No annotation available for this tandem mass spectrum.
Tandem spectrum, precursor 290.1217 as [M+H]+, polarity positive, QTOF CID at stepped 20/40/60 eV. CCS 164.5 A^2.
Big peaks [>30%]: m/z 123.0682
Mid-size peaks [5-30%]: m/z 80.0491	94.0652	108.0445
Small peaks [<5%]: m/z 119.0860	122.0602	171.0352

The [M+H]+ assignment implies a neutral mass of 290.1217 - 1.0073 = 289.1144 Da.
Elemental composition C16H19NO2S (+2.7 ppm, RDBE 8), picked from 28 formulas within 10 ppm.
Can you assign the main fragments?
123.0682 C7H9NO+, loss of C9H11OS
108.0445 C6H6NO+, loss of C10H14OS
94.0652 C6H8N+, loss of C10H12O2S
80.0491 C5H6N+, loss of C11H14O2S
Substructures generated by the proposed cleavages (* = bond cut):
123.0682 *Cc1ccn(C)c(=O)c1
108.0445 *c1ccn(C)c(=O)c1
ID: Cc1cc(C)cc(CS(=O)Cc2ccn(C)c(=O)c2)c1  FORMULA: C16H19NO2S
